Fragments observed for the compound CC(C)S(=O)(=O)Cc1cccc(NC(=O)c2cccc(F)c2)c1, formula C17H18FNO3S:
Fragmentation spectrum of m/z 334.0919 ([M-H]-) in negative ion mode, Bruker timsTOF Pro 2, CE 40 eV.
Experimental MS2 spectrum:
Tall:
227.075
Medium:
95.031 [C6H4F-], 132.045 [C8H6NO-]
Ion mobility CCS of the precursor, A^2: 178.9
